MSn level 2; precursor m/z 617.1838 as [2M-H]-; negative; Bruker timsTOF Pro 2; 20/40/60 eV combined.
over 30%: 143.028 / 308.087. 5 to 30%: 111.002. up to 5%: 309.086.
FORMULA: C14H16FN3O2S
FRAGMENTS: 143.028 C5H7N2OS-; 111.002 C4H3N2S-
GROUPS: methoxy; urea; benzene ring; thiazole; aryl fluoride
SMILES: Fc1ccccc1CCNC(=O)Nc1nc(COC)cs1
